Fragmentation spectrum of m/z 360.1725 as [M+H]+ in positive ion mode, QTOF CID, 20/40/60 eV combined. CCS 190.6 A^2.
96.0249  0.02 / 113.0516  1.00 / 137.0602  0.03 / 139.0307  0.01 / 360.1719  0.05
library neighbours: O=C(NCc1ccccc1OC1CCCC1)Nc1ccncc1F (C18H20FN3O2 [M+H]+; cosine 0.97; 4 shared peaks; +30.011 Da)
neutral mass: 359.1645
formula: C19H22FN3O3
fragments: 137.0602 C8H9O2+, 113.0516 C5H6FN2+
smiles: COc1cccc(CNC(=O)Nc2ccncc2F)c1OC1CCCC1
